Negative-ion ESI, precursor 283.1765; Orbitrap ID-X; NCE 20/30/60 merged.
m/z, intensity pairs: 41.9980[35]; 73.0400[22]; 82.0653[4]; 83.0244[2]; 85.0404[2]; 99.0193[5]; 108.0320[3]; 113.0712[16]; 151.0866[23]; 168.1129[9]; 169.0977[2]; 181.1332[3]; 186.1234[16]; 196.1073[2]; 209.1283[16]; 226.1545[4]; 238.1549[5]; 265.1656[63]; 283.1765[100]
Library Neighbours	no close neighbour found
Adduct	[M-H]-
Neutral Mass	284.1848
Formula	C13H24N4O3
Rdbe	4
Groups	amide, secondary amine, pyrrolidine
Smiles	CC(C)CC(NC(=O)C1CCCN1)C(=O)NCC(N)=O
Name	Melanostatin
Reported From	Streptomyces clavifer
